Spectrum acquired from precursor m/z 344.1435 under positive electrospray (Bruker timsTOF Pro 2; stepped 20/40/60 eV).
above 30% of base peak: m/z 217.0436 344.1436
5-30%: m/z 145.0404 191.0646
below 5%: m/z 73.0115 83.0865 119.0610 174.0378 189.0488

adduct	[M+H]+
neutral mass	343.1354
precursor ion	C18H22N3O2S+
fragments	217.0436 C11H9N2OS+; 191.0646 C10H11N2S+; 174.0378 C10H8NS+; 145.0404 C8H5N2O+
formula	C18H21N3O2S
rdbe	10
groups	amide; benzene ring; thiazole
smiles	Cc1csc(-c2cccc(NC(=O)C(=O)NCC3CCCC3)c2)n1
